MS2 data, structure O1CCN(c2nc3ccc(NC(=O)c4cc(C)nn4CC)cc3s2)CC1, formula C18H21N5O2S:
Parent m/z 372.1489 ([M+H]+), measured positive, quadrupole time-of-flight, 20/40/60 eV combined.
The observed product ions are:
109.0402	10 (C5H5N2O+)
137.0715	7 (C7H9N2O+)
191.0272	8 (C9H7N2OS+)
218.0389	29 (C10H8N3OS+)
236.0853	5 (C11H14N3OS+)
262.0651	29 (C12H12N3O2S+)
344.1179	6 (C16H18N5O2S+)
372.1499	100 (C18H22N5O2S+)
Ion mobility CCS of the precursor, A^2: 200.7
